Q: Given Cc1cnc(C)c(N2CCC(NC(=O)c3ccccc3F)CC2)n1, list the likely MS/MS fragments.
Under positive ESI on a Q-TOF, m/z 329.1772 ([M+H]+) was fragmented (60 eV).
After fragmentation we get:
# tall (> 30 %)
136.0878 123.0252 [C7H4FO+] 109.0770 107.0614
# medium (5–30 %)
162.1036 148.0881 147.0921 [C9H11N2+] 135.0923 134.0737 121.0770 119.0617 96.0564 95.0614 95.0302 [C6H4F+] 82.0665 [C5H8N+] 80.0506
# short (≤ 5 %)
147.0796 145.0764 [C9H9N2+] 123.0801
Collision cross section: 183.2
